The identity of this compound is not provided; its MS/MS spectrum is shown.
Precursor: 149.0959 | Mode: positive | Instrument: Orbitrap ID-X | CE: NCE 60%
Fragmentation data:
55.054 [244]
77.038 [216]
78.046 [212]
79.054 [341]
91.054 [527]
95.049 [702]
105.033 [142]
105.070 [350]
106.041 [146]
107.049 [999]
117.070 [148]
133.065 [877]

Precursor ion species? [M+H]+. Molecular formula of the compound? C10H12O. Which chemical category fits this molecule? Tropones. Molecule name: Nezukone. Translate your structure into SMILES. CC(C)c1cccc(=O)cc1. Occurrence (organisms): Etlingera elatior, Alpinia zerumbet.
